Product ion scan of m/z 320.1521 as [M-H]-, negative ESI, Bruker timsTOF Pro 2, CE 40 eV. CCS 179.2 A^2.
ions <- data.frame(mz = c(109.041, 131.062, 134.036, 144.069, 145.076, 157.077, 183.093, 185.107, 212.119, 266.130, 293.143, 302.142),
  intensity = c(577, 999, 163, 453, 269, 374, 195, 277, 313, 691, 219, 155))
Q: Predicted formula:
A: C18H19N5O
Q: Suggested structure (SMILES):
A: N1(C(=O)c2cncnc2)CCCC(c2nc3cc(C)ccc3[nH]2)C1
